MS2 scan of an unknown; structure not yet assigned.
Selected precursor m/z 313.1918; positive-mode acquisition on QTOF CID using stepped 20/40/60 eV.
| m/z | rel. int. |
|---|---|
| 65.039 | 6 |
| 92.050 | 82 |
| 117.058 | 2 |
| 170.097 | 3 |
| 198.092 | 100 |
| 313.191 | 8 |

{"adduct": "[M+H]+", "formula": "C19H24N2O2", "smiles": "CC1CN(Cc2ccc(OCc3ccccn3)cc2)CC1CO"}
